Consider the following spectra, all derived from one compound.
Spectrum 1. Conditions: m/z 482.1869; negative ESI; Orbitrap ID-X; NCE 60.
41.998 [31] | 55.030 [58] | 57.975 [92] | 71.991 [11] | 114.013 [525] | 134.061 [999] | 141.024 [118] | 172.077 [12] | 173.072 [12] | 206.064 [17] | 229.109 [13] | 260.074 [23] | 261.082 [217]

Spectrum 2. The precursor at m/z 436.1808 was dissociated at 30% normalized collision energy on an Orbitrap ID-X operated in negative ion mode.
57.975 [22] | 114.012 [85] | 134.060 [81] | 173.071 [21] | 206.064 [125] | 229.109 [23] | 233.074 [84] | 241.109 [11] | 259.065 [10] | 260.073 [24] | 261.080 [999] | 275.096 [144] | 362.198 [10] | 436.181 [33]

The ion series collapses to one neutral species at 437.1887 from 482.1869 as [M+HCOO]-; 437.1881 from 436.1808 as [M-H]-.
Formula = C23H27N5O2S
Fragments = from the [M-H]- precursor, 275.096 C13H15N4OS-, 261.080 C12H13N4OS-, 206.064 C11H12NOS-, 134.060 C8H8NO-, 114.012 C3H4N3S-
Smiles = CCc1cccc(C)c1NC(=O)CSc1nnc(CNC(=O)c2cccc(C)c2)n1C
